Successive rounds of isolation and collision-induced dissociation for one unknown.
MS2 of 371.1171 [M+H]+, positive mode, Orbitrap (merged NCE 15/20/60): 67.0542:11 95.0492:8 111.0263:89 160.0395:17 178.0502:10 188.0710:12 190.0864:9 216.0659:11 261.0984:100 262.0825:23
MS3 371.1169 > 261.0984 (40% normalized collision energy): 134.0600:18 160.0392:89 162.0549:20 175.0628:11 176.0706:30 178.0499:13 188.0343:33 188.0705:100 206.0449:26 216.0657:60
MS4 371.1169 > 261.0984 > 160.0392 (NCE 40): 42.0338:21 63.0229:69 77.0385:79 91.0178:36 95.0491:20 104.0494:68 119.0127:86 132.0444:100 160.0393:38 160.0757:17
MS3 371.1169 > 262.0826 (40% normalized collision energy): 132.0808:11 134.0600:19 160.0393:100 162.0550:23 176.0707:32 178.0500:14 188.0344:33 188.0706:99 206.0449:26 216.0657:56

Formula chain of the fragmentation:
C18H19N4O3S+ -(C6H6S)-> C12H13N4O3+
Formula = C18H18N4O3S
Smiles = Cc1c(C(=O)NC(C)c2ccsc2)nnn1-c1ccc2c(c1)OCCO2
